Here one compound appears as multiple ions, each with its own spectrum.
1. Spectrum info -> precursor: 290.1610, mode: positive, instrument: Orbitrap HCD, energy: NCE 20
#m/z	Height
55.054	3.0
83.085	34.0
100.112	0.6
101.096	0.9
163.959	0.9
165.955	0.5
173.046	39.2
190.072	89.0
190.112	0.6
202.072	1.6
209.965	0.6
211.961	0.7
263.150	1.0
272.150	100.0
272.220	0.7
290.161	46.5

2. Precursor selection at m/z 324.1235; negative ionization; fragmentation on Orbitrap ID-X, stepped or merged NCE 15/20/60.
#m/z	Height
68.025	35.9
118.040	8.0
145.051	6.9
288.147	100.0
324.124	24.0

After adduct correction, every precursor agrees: 289.1537 from 290.1610 as [M+H]+; 289.1541 from 324.1235 as [M+Cl]-.
- Top-ranked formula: C14H19N5O2
- Give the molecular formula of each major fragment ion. from the [M+H]+ precursor, 272.150 C14H18N5O+; 190.072 C8H8N5O+; 173.046 C8H5N4O+; 83.085 C6H11+; 55.054 C4H7+
- Can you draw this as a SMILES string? CC(C)(O)C(C)(C)NC(=O)c1ccc(-n2cncn2)nc1
